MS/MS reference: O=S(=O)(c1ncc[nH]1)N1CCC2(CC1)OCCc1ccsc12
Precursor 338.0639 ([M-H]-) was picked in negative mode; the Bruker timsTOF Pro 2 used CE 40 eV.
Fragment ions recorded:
masses <- c(66.0226, 67.0301, 82.0173, 129.9842, 130.9921, 146.0033, 338.0629)
heights <- c(0.04, 0.07, 0.15, 0.26, 1.00, 0.21, 0.16)
